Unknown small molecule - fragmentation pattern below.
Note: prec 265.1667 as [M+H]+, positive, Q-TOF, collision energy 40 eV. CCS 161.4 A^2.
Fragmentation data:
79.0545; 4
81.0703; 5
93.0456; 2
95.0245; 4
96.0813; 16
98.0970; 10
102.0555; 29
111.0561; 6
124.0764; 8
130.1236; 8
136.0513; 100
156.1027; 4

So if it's [M+H]+, the molecule itself is 265.1667 - 1.0073 = 264.1594 Da.
10 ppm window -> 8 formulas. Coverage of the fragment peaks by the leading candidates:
C10H21FN4O3 -1.3 ppm, 96%
C13H20N4O2 +3.0 ppm, 100%
C11H25N2O3P -3.2 ppm, 89%
C13H20N4O2 was retained as the molecular formula: +3.0 ppm, RDBE 6, best fragment agreement.
The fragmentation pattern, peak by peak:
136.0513 C6H6N3O+, loss of C7H15NO
130.1236 C7H16NO+, loss of C6H5N3O
124.0764 C7H10NO+, loss of C6H11N3O
111.0561 C5H7N2O+, loss of C8H14N2O
98.0970 C6H12N+, loss of C7H9N3O2
96.0813 C6H10N+, loss of C7H11N3O2
81.0703 C6H9+, loss of C7H12N4O2
Compound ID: 3-(methoxymethyl)-N-(2-methylpyrimidin-4-yl)piperidine-1-carboxamide; molecular formula C13H20N4O2; SMILES COCC1CCCN(C(=O)Nc2ccnc(C)n2)C1
